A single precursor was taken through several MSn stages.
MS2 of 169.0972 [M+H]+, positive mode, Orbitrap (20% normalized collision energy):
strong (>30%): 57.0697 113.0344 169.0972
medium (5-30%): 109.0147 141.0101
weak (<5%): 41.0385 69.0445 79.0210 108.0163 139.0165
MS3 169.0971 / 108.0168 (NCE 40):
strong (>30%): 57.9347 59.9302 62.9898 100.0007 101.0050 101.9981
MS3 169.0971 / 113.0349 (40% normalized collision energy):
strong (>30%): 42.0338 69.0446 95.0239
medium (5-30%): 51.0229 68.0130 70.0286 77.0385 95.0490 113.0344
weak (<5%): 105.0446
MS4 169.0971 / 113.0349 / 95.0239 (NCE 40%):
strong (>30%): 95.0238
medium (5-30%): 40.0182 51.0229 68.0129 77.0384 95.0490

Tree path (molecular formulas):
C8H13N2O2+, minus C4H8 gives C4H5N2O2+, minus H2O gives C4H3N2O+
Molecular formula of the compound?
C8H12N2O2
What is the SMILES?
CC(C)Cn1cc(C(=O)O)cn1
